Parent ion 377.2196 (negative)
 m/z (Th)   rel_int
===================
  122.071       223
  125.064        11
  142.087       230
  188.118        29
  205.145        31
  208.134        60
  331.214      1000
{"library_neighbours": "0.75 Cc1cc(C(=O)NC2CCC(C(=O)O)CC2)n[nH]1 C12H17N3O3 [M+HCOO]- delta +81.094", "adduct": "[M+HCOO]-", "candidate_formulas": "C18H28N4O2 (+0.5 ppm), C14H24N10 (+8.6 ppm), C15H32N4O2S (-9.6 ppm); 14 CHNOPSFCl formulas within 10 ppm", "formula": "C18H28N4O2", "fragments": "331.214 C18H27N4O2-, 208.134 C12H18NO2-, 205.145 C11H17N4-, 142.087 C7H12NO2-, 122.071 C6H8N3-", "groups": "amide; pyrrolidine; pyrimidine", "smiles": "Cc1cc(N2CCCC2CNC(=O)C2(C)CCOCC2)nc(C)n1", "instrument": "Bruker timsTOF Pro 2", "collision_energy": "40 eV", "ccs": "197.3"}
